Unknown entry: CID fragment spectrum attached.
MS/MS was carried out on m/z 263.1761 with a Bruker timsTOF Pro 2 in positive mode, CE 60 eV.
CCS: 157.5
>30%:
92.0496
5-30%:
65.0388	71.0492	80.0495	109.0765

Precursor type [M+H]+; M(neutral) = 263.1761 - 1.0073 = 262.1688 Da.
My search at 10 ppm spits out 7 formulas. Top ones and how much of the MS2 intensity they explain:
C8H22N8S 0.0 ppm, 28%
C15H22N2O2 +2.7 ppm, 100%
C13H27O3P -3.7 ppm, 15%
C14H27ClO2 -4.3 ppm, 9%
C8H19FN8O +8.5 ppm, 28%
Most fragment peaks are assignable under C15H22N2O2, so it is kept (+2.7 ppm, RDBE 6).
Main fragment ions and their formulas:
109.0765 C6H9N2+, loss of C9H14O2
92.0496 C6H6N+, loss of C9H17NO2
80.0495 C5H6N+, loss of C10H17NO2
71.0492 C4H7O+, loss of C11H16N2O
65.0388 C5H5+, loss of C10H18N2O2
Structural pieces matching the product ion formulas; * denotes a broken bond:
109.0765 *N(*)Cc1ccccn1
92.0496 *Cc1ccccn1
80.0495 *c1ccccn1
71.0492 *C1CCCO1
Formula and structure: C15H22N2O2; CC(C)N(Cc1ccccn1)C(=O)CC1CCCO1
